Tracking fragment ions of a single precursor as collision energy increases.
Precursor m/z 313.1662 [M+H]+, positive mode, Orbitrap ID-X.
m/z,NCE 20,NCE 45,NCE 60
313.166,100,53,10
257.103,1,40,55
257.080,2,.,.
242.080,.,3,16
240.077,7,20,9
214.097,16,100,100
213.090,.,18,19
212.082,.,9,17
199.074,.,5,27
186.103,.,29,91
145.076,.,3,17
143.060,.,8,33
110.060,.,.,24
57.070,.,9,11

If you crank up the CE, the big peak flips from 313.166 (C17H21N4O2+) to 214.097 (C12H12N3O+).
Fragments	257.103 C13H13N4O2+; 242.080 C12H10N4O2+; 240.077 C13H10N3O2+; 214.097 C12H12N3O+; 212.082 C12H10N3O+; 199.074 C11H9N3O+; 186.103 C11H12N3+; 57.070 C4H9+
Formula	C17H20N4O2
Smiles	CCC(C)NC(=O)c1cc2c(=O)n3cccc(C)c3nc2n1C
